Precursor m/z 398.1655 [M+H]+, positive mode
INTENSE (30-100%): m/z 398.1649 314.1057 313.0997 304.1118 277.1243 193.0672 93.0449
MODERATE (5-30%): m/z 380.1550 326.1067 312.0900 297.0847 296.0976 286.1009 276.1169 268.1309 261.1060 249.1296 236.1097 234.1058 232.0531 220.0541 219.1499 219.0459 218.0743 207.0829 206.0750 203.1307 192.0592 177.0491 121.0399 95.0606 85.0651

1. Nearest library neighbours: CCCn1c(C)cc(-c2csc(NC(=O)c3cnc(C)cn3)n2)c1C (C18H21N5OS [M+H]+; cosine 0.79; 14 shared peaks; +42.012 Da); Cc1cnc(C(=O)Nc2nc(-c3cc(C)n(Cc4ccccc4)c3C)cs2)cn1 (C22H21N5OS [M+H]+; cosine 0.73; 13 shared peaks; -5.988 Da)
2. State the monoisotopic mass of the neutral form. 397.1572
3. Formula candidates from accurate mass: C17H30ClFNO4P (-0.7 ppm), C20H23N5O2S (+2.5 ppm), C15H29ClF4NO2P (+5.5 ppm); 106 CHNOPSFCl formulas within 10 ppm
4. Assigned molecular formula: C20H23N5O2S
5. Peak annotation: 314.1057 C15H16N5OS+, 304.1118 C15H18N3O2S+, 93.0449 C5H5N2+
6. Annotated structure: Cc1cnc(C(=O)Nc2nc(-c3cc(C)n(CC4CCCO4)c3C)cs2)cn1
7. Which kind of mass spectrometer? Bruker timsTOF Pro 2
8. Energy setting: 40 eV
9. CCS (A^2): 203.1
